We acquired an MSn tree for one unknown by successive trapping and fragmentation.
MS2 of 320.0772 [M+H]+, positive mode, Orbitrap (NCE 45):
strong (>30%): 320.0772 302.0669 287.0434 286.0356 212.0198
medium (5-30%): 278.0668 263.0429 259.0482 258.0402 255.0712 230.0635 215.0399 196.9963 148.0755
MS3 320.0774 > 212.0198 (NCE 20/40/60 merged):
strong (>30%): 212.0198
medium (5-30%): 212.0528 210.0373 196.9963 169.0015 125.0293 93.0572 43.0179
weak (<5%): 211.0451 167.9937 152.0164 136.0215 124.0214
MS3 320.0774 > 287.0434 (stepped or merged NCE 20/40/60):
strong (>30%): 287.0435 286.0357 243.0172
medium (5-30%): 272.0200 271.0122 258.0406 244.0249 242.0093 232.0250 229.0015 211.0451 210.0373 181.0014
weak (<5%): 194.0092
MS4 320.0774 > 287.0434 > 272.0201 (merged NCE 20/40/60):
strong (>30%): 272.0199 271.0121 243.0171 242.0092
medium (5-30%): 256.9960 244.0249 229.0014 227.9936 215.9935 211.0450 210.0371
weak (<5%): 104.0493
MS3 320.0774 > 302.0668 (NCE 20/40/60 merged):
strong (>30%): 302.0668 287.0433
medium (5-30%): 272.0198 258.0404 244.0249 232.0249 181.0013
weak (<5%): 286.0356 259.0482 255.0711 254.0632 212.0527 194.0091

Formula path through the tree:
C16H18NO2S2+ -(C7H8O)-> C9H10NOS2+
C16H18NO2S2+ -(CH5O)-> C15H13NOS2+ -(CH3)-> C14H10NOS2+
C16H18NO2S2+ -(H2O)-> C16H16NOS2+
- Candidate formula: C16H17NO2S2
- Candidate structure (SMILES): c1cc(-n2c(C)cc(SC)c(C(C)=O)c2=S)ccc1OC
